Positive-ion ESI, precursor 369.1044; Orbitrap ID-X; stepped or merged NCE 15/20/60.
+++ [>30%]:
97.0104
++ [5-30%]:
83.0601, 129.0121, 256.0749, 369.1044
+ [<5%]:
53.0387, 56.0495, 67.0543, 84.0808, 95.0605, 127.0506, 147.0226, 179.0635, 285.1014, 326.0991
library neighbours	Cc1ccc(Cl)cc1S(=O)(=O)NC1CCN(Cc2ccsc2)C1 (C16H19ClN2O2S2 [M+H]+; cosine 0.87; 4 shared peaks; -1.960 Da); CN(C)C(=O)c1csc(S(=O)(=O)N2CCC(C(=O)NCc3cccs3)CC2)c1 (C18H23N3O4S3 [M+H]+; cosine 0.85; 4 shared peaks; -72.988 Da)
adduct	[M+H]+
candidate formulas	C15H20N4O3S2 (-1.5 ppm), C15H15ClF2N6O (+2.0 ppm), C10H20F3N2O7P (+3.0 ppm), C8H17F4N6O4P (-3.7 ppm), C12H21FN4O4S2 (-4.6 ppm); 71 CHNOPSFCl formulas within 5 ppm
formula	C15H20N4O3S2
fragments	285.1014 C11H17N4O3S+; 256.0749 C10H14N3O3S+; 129.0121 C4H5N2OS+; 97.0104 C5H5S+; 83.0601 C4H7N2+
smiles	Cn1ccnc1S(=O)(=O)C1CCN(C(=O)NCc2cccs2)CC1
